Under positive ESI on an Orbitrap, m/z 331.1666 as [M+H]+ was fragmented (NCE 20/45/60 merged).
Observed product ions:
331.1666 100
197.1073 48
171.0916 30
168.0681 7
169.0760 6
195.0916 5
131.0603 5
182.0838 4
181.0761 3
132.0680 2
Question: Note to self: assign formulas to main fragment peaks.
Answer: 197.1073 C13H13N2+, 195.0916 C13H11N2+, 182.0838 C12H10N2+, 181.0761 C12H9N2+, 171.0916 C11H11N2+, 169.0760 C11H9N2+, 168.0681 C11H8N2+, 131.0603 C8H7N2+
Question: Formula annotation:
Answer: C19H18N6
Question: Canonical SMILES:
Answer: c1cnc2nc(C3CCN(c4nccn5nccc45)CC3)ccc2c1
